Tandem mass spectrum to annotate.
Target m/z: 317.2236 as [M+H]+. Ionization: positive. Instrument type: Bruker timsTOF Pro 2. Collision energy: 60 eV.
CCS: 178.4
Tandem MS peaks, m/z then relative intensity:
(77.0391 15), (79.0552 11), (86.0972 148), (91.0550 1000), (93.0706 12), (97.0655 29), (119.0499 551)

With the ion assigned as [M+H]+, the free molecule has mass 317.2236 - 1.0073 = 316.2163.
Of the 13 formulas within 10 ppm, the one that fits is C19H28N2O2 (+3.9 ppm, RDBE 7).
Explained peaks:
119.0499 C8H7O+, loss of C11H22N2O
91.0550 C7H7+, loss of C12H22N2O2
86.0972 C5H12N+, loss of C14H17NO2
Solution: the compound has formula C19H28N2O2 and SMILES Cc1cccc(C(=O)NCC2(N3CCCCC3)CCOCC2)c1.
